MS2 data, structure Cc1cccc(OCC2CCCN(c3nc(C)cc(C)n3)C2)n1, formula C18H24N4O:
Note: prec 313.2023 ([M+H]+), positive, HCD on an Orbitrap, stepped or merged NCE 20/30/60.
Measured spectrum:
81.070:2 124.087:2 136.087:8 150.102:79 162.103:2 176.118:5 204.149:100 313.202:5
